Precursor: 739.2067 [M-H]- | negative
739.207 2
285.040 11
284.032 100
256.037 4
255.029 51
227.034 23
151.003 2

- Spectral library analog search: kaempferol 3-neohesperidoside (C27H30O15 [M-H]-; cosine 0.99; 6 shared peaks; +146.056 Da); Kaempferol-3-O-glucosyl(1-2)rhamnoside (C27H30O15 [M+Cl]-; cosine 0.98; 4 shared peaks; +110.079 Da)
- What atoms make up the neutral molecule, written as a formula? C33H40O19
- Structure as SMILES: CC1OC(OCC2OC(Oc3c(-c4ccc(O)cc4)oc4cc(O)cc(O)c4c3=O)C(OC3OC(C)C(O)C(O)C3O)C(O)C2O)C(O)C(O)C1O
- So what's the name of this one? Clitorin
- Name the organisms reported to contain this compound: Lysimachia nummularia, Lysimachia fortunei, Lysimachia christinae, Ginkgo biloba and 10 more
- Instrument: Orbitrap ID-X
- Which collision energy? merged NCE 20/45/60
